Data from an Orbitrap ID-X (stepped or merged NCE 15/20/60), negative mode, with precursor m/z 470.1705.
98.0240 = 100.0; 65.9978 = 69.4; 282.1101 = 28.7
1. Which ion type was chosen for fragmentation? [M-H]-
2. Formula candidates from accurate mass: C12H32ClF2N9O2S2 (+0.2 ppm), C25H24F3N3O3 (+1.7 ppm), C18H35FN3O4PS2 (-2.7 ppm), C29H27FNO2P (+3.0 ppm), C19H26F5N3O5 (-3.2 ppm); 124 CHNOPSFCl formulas within 5 ppm
3. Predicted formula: C25H24F3N3O3
4. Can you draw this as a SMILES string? COC(=O)C1=C(N)N(c2cccc(C(F)(F)F)c2)C2=C(C(=O)CC(C)(C)C2)C1c1cccnc1
